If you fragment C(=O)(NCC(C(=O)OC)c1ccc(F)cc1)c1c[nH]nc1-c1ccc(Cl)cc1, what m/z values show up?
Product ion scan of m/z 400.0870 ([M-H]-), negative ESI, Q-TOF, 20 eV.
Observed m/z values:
177.0226 | 51 C9H6ClN2-; 202.0181 | 108 C10H5ClN3-; 220.0279 | 1000 C10H7ClN3O-; 232.0287 | 36 C11H7ClN3O-; 368.0613 | 160 C19H12ClFN3O2-; 400.0877 | 709 C20H16ClFN3O3-
Collision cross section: 198.0
